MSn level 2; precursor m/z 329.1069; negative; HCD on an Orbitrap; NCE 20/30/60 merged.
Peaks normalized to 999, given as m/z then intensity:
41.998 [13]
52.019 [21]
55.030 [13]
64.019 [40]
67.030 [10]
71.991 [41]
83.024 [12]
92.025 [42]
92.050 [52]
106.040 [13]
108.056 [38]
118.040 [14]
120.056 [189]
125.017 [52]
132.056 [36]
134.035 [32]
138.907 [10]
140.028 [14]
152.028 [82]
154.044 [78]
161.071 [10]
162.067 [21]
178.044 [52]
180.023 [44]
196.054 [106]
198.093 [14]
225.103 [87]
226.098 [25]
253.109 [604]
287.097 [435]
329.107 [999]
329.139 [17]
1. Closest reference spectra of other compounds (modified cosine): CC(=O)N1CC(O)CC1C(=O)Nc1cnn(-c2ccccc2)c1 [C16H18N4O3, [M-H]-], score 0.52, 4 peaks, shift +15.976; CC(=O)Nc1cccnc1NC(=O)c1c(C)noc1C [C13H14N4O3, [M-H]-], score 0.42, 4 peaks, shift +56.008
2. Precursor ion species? [M-H]-
3. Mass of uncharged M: 330.1150
4. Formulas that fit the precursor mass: C14H20FN2O4P (-0.9 ppm), C17H19N2O3P (+2.6 ppm), C16H18N4O2S (-2.6 ppm), C13H20Cl2N6 (+4.6 ppm); 33 CHNOPSFCl formulas within 5 ppm
5. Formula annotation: C16H18N4O2S
6. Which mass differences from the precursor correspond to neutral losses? C2H2O (ketene) to 287.097
7. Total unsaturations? 10
8. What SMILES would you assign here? CC(=O)Nc1c2c(nn1CC(=O)NCc1ccccc1)CSC2
